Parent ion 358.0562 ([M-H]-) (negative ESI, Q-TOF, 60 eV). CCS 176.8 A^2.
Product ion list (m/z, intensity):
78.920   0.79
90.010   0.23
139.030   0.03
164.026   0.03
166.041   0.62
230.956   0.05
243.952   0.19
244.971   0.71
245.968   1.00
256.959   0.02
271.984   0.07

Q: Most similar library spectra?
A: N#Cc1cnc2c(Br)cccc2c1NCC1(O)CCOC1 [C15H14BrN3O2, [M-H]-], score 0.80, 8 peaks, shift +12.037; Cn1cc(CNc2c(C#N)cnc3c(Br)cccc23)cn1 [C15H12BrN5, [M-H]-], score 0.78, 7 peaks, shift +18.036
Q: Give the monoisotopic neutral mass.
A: 359.0633
Q: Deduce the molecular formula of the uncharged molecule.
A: C17H18BrN3O
Q: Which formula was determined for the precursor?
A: C17H17BrN3O-
Q: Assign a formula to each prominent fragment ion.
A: 245.968 C10H5BrN3-; 244.971 C11H6BrN2-; 78.920 Br-
Q: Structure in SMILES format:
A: CC1(C)CC(Nc2c(C#N)cnc3c(Br)cccc23)CCO1
